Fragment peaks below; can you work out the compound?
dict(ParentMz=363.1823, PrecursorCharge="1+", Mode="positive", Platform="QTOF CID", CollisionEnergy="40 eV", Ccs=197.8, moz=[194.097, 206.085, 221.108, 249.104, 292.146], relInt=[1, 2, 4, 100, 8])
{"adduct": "[M+H]+", "formula": "C21H22N4O2", "smiles": "Cc1ccc(C)c(-n2cnc3cc(C(=O)N4CCNC(=O)C4C)ccc32)c1"}
